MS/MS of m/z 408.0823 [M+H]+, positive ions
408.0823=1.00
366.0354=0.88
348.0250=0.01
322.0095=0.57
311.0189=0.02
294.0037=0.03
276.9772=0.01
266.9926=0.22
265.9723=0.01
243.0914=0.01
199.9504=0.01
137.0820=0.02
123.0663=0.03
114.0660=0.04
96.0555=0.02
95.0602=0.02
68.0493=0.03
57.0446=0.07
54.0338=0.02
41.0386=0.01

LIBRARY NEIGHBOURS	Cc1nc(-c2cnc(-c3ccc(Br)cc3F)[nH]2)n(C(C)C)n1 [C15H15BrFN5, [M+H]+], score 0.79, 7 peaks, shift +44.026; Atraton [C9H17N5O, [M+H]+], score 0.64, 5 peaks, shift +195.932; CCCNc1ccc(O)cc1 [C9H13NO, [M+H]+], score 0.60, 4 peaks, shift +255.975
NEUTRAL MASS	407.0757
FORMULA	C17H19BrFN5O
FRAGMENTS	322.0095 C12H10BrFN5+; 266.9926 C11H9BrFN2+
SMILES	Cc1nc(-c2cn(CCO)c(-c3ccc(Br)cc3F)n2)n(C(C)C)n1
INSTRUMENT	Orbitrap ID-X, MSn scans merged into one pseudo-MS2
COLLISION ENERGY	merged NCE 20/40/45/60
